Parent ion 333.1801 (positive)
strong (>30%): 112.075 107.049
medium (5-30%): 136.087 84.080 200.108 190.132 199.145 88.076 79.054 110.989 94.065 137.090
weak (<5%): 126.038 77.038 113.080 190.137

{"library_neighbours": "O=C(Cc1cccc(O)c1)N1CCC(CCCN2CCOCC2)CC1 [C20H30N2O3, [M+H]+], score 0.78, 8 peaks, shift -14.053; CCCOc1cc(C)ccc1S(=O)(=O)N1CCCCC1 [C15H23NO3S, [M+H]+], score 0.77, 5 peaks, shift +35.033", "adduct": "[M+H]+", "formula": "C18H24N2O4", "fragments": "200.108 C13H14NO+, 199.145 C10H19N2O2+, 136.087 C9H12O+, 112.075 C6H10NO+, 107.049 C7H7O+, 88.076 C4H10NO+, 84.080 C5H10N+, 79.054 C6H7+", "rdbe": "8", "smiles": "O=C(Cc1ccccc1O)N1CCC(C(=O)N2CCOCC2)CC1", "instrument": "Bruker timsTOF Pro 2", "collision_energy": "40 eV", "ccs": "181.1"}
